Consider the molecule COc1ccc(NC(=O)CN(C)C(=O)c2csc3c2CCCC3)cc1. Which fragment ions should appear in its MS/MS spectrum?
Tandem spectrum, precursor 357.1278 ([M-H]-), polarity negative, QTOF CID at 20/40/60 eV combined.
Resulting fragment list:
Large, >30%	357.128 134.025 208.080 234.059
Medium, 5-30%	107.038 219.036 342.104 106.030 78.036 174.092 180.085
Small, <5%	137.044
